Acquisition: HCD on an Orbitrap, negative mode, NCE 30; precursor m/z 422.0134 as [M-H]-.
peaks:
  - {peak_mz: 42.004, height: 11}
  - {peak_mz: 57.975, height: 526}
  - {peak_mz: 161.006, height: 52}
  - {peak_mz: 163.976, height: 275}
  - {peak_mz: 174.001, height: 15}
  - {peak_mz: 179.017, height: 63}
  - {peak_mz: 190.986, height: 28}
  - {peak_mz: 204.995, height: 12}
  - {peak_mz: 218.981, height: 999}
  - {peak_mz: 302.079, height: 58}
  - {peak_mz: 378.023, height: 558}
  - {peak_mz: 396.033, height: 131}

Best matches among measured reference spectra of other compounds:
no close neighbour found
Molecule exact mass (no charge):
423.0211
Which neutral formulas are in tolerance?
C19H12F3NO3S2 (-0.9 ppm), C14H18NO8PS2 (-1.1 ppm), C14H13ClF2N3O6P (+1.9 ppm); 145 CHNOPSFCl formulas within 5 ppm
Assigned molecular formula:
C19H12F3NO3S2
Label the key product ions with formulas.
378.023 C18H11F3NOS2-; 302.079 C17H11F3NO-; 179.017 C9H7O2S-; 163.976 C8H4S2-; 161.006 C9H5OS-; 57.975 CNS-
Can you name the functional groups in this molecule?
carboxylic acid; lactam; thioether; benzene ring; trifluoromethyl
Write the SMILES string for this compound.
O=C(O)c1ccc(C=C2SC(=S)N(Cc3cccc(C(F)(F)F)c3)C2=O)cc1
Can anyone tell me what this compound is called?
CY-09
